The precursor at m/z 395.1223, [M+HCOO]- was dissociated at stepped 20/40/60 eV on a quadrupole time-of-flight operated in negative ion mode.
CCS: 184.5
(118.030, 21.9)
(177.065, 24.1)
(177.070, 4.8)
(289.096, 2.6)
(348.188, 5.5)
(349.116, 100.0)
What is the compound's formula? C18H17F3N2O2. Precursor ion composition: C19H18F3N2O4-. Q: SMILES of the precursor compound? O=C(Cc1cccnc1)N1CC(O)CC1c1ccccc1C(F)(F)F.
